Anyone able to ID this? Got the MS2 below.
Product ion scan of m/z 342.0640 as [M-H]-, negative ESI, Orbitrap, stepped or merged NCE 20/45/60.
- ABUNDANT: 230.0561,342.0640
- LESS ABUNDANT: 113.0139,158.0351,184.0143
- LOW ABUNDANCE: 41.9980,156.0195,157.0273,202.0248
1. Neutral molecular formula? C17H14ClN3O3
2. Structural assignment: CCOC(=O)c1cnn2ccc(NC(=O)c3ccccc3Cl)cc12
